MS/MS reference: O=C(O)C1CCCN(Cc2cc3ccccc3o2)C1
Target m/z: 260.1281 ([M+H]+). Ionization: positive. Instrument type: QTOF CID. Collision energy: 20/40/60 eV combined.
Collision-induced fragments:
77.0393:10 103.0548:6 131.0497:100
